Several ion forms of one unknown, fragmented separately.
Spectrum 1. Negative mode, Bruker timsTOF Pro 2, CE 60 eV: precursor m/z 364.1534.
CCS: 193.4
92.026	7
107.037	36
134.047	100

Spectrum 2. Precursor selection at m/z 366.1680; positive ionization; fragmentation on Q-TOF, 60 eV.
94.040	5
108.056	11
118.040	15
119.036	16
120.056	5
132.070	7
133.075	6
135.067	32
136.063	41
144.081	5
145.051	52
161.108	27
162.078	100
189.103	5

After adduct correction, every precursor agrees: 365.1607 from 364.1534 as [M-H]-, 365.1607 from 366.1680 as [M+H]+.
Anyone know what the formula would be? C18H19N7O2. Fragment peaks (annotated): from the [M+H]+ precursor, 162.078 C7H8N5+; 161.108 C10H13N2+; 145.051 C7H5N4+; 136.063 C5H6N5+; 119.036 C5H3N4+. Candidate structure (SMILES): CC(=O)N1CCc2c(NC(=O)C(C)n3cnc4c(N)ncnc43)cccc21. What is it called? N-(1-acetyl-2,3-dihydro-1H-indol-4-yl)-2-(6-amino-9H-purin-9-yl)propanamide.
